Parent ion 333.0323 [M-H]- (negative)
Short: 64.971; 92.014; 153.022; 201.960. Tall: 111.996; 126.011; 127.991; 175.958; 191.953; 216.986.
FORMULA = C12H15ClN2O5S
FRAGMENTS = 216.986 C7H6ClN2O2S-; 175.958 C5H3ClNO2S-; 111.996 C5H3ClN-
SMILES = N1(S(=O)(=O)c2cncc(Cl)c2)CC(C)(C)OCC1C(=O)O
INSTRUMENT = Bruker timsTOF Pro 2
COLLISION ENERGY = 40 eV
CCS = 169.7
